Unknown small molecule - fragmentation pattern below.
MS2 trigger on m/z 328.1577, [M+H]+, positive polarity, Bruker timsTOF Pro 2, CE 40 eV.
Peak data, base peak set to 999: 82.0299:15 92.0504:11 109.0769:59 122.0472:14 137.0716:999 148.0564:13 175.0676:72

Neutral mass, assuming [M+H]+: 328.1577 - 1.0073 = 327.1504 Da.
formula_candidates=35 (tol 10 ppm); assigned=C17H18FN5O; error=+2.7 ppm; rdbe=11
How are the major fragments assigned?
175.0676 C10H8FN2+, loss of C7H11N3O
137.0716 C7H9N2O+, loss of C10H10FN3
Here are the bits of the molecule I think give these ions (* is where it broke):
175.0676 *Cc1ccn(-c2ccc(F)cc2)n1
137.0716 *C(=O)c1cn(C)nc1CC
Spectrum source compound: CCc1nn(C)cc1C(=O)NCc1ccn(-c2ccc(F)cc2)n1, C17H18FN5O.
